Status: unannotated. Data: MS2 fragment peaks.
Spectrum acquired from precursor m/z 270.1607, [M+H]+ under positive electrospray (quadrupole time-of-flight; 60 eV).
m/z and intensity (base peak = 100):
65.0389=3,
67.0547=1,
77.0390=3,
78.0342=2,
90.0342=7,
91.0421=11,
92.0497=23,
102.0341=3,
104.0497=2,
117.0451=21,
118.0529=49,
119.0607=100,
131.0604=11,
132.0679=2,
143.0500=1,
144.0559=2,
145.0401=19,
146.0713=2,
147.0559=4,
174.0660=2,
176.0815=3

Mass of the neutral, [M+H]+ basis: 270.1607 - 1.0073 = 269.1534 Da
11 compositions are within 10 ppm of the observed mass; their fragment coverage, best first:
C16H19N3O +2.3 ppm, 96%
C9H16FN9 +8.0 ppm, 88%
C13H20FN3O2 -2.0 ppm, 74%
C14H24NO2P -3.9 ppm, 20%
Top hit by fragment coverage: C16H19N3O [+2.3 ppm, RDBE 9]
How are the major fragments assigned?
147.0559 C8H7N2O+, loss of C8H13N
145.0401 C8H5N2O+, loss of C8H15N
119.0607 C7H7N2+, loss of C9H13NO
118.0529 C7H6N2+, loss of C9H14NO
117.0451 C7H5N2+, loss of C9H15NO
102.0341 C7H4N+, loss of C9H16N2O
92.0497 C6H6N+, loss of C10H14N2O
91.0421 C6H5N+, loss of C10H15N2O
90.0342 C6H4N+, loss of C10H16N2O
Q: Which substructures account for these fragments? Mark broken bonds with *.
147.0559 *C(=O)c1c[nH]c2ncccc12
145.0401 *C(=O)c1c[nH]c2ncccc12
119.0607 *c1c[nH]c2ncccc12
118.0529 *c1c[nH]c2ncccc12
Compound: N-(dicyclopropylmethyl)-N-methyl-1H-pyrrolo[2,3-b]pyridine-3-carboxamide. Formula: C16H19N3O. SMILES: CN(C(=O)c1c[nH]c2ncccc12)C(C1CC1)C1CC1.
